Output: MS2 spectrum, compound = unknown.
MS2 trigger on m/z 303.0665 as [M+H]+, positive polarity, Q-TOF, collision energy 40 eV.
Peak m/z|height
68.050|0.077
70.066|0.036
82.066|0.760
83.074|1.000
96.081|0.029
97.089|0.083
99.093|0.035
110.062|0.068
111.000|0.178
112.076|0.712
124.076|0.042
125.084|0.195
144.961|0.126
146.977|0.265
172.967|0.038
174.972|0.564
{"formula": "C13H16Cl2N2O2", "smiles": "NCC1CCN(C(=O)COc2cc(Cl)ccc2Cl)C1"}
